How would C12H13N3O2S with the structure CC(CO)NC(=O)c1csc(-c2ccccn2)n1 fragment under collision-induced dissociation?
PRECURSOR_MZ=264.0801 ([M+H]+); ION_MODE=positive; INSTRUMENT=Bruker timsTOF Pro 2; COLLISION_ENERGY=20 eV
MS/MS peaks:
(122.0082,3) / (188.0275,19) C9H6N3S+ / (189.0126,100) C9H5N2OS+ / (206.0386,2) C9H8N3OS+ / (207.0233,38) / (246.0701,53) C12H12N3OS+ / (264.0842,4)
CCS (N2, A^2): 227.1
